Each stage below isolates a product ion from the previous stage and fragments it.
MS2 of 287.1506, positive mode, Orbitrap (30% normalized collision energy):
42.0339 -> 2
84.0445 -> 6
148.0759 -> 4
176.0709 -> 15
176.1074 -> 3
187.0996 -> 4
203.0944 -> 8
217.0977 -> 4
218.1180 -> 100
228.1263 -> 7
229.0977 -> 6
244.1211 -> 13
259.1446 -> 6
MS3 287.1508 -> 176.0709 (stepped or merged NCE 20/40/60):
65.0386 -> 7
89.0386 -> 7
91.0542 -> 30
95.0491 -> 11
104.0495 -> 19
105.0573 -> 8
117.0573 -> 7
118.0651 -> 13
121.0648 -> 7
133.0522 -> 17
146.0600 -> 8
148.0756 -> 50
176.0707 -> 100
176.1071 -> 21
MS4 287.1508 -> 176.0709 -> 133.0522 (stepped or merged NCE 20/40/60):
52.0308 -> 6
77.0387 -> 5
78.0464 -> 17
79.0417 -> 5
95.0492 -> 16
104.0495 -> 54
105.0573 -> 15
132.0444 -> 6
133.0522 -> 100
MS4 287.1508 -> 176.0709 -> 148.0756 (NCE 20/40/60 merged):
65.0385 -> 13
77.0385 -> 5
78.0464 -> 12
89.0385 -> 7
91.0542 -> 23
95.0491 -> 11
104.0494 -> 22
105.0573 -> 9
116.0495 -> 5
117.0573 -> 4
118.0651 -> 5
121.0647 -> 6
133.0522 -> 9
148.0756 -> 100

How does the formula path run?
C15H19N4O2+ -(C5H9N3)-> C10H10NO2+ -(C2H3O)-> C8H7NO+
C15H19N4O2+ -(C5H9N3)-> C10H10NO2+ -(CO)-> C9H10NO+
adduct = [M+H]+
formula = C15H18N4O2
smiles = C(=O)(c1cn(C)nn1)N1CCCCc2cc(OC)ccc21
